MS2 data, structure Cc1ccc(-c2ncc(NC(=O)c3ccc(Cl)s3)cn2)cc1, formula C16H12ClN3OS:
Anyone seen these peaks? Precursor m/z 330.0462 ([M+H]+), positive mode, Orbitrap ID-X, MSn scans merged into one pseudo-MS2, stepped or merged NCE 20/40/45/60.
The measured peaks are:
330.0458 100 C16H13ClN3OS+
212.0818 76 C12H10N3O+
72.9838 45
144.9508 45 C5H2ClOS+
187.0865 39
159.0915 18
93.0082 14
186.1025 12 C11H12N3+
42.0338 9
91.0541 9 C7H7+
118.0650 8
130.0650 8
116.9559 6 C4H2ClS+
120.0191 6 C5H2N3O+
142.0524 5
210.0662 4 C12H8N3O+
185.0709 4
157.0759 3 C10H9N2+
65.0133 3
